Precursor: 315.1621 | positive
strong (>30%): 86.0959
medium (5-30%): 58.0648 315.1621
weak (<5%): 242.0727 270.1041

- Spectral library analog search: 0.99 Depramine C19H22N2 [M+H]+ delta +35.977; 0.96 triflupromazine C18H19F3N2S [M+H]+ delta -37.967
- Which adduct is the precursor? [M+H]+
- What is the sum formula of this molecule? C19H23ClN2
- Precursor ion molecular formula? C19H24ClN2+
- Formula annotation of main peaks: 86.0959 C5H12N+, 58.0648 C3H8N+
- Which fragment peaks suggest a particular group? 58.0648 = dimethyliminium
- RDB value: 9
- Putative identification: clomipramine
- Deduced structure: CN(C)CCCN1c2ccccc2CCc2ccc(Cl)cc21
- MS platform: Orbitrap ID-X
- Energy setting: 20% (normalized)
